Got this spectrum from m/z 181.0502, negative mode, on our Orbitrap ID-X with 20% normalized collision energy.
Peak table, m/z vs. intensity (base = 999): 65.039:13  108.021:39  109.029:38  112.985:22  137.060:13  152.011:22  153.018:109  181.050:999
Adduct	[M-H]-
Formula	C9H10O4
Smiles	CCOC(=O)c1cc(O)cc(O)c1
Name	Ethyl 3,5-dihydroxybenzoate
